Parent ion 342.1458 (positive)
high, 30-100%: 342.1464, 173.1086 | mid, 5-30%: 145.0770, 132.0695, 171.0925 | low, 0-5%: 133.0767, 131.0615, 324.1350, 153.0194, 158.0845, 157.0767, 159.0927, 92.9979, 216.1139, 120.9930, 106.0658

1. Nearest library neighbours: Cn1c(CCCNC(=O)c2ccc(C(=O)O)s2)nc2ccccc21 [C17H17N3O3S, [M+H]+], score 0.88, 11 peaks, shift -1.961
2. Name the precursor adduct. [M+H]+
3. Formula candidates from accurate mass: C18H19N3O4 (+2.8 ppm), C12H28N3O2PS2 (+7.2 ppm), C15H29ClFNS2 (-8.4 ppm); 55 CHNOPSFCl formulas within 10 ppm
4. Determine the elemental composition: C18H19N3O4
5. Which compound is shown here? methyl 5-{[3-(1-methyl-1H-1,3-benzodiazol-2-yl)propyl]carbamoyl}furan-3-carboxylate
6. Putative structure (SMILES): COC(=O)c1coc(C(=O)NCCCc2nc3ccccc3n2C)c1
7. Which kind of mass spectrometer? Bruker timsTOF Pro 2
8. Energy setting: stepped 20/40/60 eV
9. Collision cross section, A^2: 185.8
